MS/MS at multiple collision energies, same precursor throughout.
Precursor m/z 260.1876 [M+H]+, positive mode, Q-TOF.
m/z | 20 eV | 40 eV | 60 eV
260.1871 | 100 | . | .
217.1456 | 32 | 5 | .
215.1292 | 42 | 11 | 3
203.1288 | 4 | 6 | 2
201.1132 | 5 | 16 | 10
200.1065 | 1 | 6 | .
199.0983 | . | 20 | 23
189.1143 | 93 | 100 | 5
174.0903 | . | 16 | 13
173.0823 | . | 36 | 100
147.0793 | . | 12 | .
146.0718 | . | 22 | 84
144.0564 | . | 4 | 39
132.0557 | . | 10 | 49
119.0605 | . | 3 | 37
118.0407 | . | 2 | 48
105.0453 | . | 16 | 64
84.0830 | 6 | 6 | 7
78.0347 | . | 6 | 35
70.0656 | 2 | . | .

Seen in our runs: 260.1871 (C14H22N5+) tops the low-energy scan, 173.0823 (C9H9N4+) tops the high-energy scan.
FORMULA: C14H21N5
SMILES: CCc1nnc(N2CC(N(C)C)C2)c(C#N)c1CC
